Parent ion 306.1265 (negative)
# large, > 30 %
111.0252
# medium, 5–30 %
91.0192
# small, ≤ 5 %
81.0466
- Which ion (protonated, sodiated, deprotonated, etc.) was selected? [M-H]-
- Which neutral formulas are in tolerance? C17H22ClNO2 (-0.4 ppm), C15H18FN3O3 (+1.8 ppm), C10H18F5N3O2 (+6.1 ppm); 32 CHNOPSFCl formulas within 10 ppm
- What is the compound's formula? C15H18FN3O3
- What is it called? N-[3-(4-fluorophenoxy)-2-hydroxypropyl]-2-(4-methyl-1H-pyrazol-1-yl)acetamide
- Putative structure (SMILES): Cc1cnn(CC(=O)NCC(O)COc2ccc(F)cc2)c1
- Instrument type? Bruker timsTOF Pro 2
- CE: 60 eV
- Collision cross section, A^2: 173.2
